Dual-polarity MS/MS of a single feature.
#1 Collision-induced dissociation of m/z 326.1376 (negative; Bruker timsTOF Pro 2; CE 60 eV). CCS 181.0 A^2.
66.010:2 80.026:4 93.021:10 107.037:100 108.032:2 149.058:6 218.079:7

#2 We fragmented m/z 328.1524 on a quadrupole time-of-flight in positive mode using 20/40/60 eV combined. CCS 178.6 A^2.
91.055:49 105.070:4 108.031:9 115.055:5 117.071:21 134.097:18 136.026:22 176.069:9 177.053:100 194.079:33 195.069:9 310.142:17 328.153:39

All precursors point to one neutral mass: 327.1449 from 326.1376 as [M-H]-; 327.1451 from 328.1524 as [M+H]+.
{"formula": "C15H17N7O2", "fragments": "from the [M-H]- precursor, 218.079 C8H8N7O-, 149.058 C5H5N6-, 107.037 C4H3N4-, 93.021 C3HN4-, 80.026 C3H2N3-", "smiles": "Cc1nc(C(=O)NC(CO)Cc2ccccc2)nn1-c1nnc[nH]1"}
